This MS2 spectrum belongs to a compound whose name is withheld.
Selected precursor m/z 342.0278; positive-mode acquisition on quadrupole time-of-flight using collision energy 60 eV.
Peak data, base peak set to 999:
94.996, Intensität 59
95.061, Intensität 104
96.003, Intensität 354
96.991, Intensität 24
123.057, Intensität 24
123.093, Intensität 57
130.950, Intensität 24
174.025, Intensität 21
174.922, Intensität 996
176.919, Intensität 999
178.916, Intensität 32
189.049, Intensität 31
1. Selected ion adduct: [M+H]+
2. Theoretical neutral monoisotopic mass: 341.0197
3. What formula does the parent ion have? C13H17BrN3OS+
4. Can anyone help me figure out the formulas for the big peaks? 174.922 C5H4BrS+; 96.003 C5H4S+; 95.061 C5H7N2+
5. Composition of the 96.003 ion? C5H4S+
6. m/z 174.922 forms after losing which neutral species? C8H13N3O
7. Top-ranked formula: C13H16BrN3OS
8. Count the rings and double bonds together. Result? 7
9. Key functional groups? secondary amine; thiophene; imidazole; aryl bromide
10. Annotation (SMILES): O1CCC(NCc2sccc2Br)C1c1nccn1C
